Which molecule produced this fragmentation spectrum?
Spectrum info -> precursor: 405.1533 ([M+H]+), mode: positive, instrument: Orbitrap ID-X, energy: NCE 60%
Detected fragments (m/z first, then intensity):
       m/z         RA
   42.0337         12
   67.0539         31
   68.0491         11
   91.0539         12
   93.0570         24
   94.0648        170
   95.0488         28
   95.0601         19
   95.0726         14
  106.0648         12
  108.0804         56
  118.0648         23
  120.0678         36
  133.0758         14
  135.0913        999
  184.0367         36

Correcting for [M+H]+, the parent compound comes out at 405.1533 - 1.0073 = 404.1460 Da.
Mass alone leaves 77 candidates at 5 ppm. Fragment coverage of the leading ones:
C20H19F3N4O2 0.0 ppm, 100%
C15H25N4O7P -0.2 ppm, 100%
C18H16N10O2 +0.6 ppm, 100%
In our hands C20H19F3N4O2 and C18H16N10O2 covered the product ions equally; we went with C20H19F3N4O2 (0.0 ppm, RDBE 12).
Sub-formulas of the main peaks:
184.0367 C9H5F3N+, loss of C11H15N3O2
135.0913 C8H11N2+, loss of C12H9F3N2O2
120.0678 C7H8N2+, loss of C13H12F3N2O2
108.0804 C7H10N+, loss of C13H10F3N3O2
94.0648 C6H8N+, loss of C14H12F3N3O2
All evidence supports C20H19F3N4O2 with the connectivity c12cn(C)nc1CCCC2NC(=O)c1nc(-c2cccc(C(F)(F)F)c2)oc1C.
